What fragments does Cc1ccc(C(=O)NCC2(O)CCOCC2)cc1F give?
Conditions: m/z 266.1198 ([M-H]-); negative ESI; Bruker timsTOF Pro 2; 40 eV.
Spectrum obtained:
-----
89.0395 (4) C7H5-
89.0424 (8)
98.0249 (4) C4H4NO2-
109.0462 (100) C7H6F-
152.0496 (5) C11H6N-
218.0997 (12) C13H13FNO-
-----
